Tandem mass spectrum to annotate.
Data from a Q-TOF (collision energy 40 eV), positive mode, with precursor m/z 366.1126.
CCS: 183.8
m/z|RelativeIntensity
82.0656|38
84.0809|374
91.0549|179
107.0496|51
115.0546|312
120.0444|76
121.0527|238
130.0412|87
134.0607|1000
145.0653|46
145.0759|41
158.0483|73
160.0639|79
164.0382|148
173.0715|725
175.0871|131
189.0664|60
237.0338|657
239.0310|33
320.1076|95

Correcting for [M+H]+, the parent compound comes out at 366.1126 - 1.0073 = 365.1053 Da.
formula_candidates=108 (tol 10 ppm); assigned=C16H19N3O5S; error=+2.1 ppm; rdbe=9
Can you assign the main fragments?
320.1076 C15H18N3O3S+, loss of formic acid (or H2O + CO) (CH2O2)
237.0338 C10H9N2O3S+, loss of C6H11NO2
175.0871 C10H11N2O+, loss of C6H9NO4S
173.0715 C10H9N2O+, loss of C6H11NO4S
164.0382 C5H10NO3S+, loss of C11H10N2O2
160.0639 C9H8N2O+, loss of C7H12NO4S
107.0496 C7H7O+, loss of C9H13N3O4S
91.0549 C7H7+, loss of C9H13N3O5S
84.0809 C5H10N+, loss of C11H10N2O5S; tetrahydropyridinium (piperidine type)
These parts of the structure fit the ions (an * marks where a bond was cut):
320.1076 *C1CCCCN1S(=O)(=O)c1cnn(-c2ccccc2OC)c1
237.0338 *S(=O)(=O)c1cnn(-c2ccccc2OC)c1
175.0871 *c1cnn(-c2ccccc2OC)c1
173.0715 *c1cnn(-c2ccccc2OC)c1
These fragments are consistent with 1-{[1-(2-methoxyphenyl)-1H-pyrazol-4-yl]sulfonyl}piperidine-2-carboxylic acid, C16H19N3O5S (COc1ccccc1-n1cc(S(=O)(=O)N2CCCCC2C(=O)O)cn1).
